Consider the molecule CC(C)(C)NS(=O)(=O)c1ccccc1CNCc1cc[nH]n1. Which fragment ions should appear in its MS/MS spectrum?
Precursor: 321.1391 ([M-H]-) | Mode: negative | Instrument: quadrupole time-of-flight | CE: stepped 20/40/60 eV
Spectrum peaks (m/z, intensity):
134.007 0.17 C7H4NS-, 136.043 0.04 C4H10NO2S-, 150.002 0.02 C7H4NOS-, 185.038 0.03 C7H9N2O2S-, 212.075 0.05 C10H14NO2S-
241.102 1.00 C11H17N2O2S-, 321.139 0.23 C15H21N4O2S-
CCS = 180.2
